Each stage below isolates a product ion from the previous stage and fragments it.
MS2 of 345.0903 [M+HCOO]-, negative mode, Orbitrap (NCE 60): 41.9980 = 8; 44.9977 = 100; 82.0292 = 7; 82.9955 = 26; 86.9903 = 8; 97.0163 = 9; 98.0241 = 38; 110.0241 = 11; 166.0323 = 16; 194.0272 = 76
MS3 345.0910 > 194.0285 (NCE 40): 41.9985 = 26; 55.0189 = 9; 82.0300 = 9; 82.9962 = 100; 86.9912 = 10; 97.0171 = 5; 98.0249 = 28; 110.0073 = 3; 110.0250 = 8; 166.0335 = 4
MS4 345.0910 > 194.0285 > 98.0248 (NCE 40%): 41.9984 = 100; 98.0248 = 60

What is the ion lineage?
C17H17N2O4S- -(C8H9NO2)-> C9H8NO2S- -(C5H4S)-> C4H4NO2-
What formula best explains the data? C16H16N2O2S. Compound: 5-oxo-1-phenyl-N-(thiophen-2-ylmethyl)pyrrolidine-3-carboxamide. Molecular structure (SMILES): O=C(NCc1cccs1)C1CC(=O)N(c2ccccc2)C1.
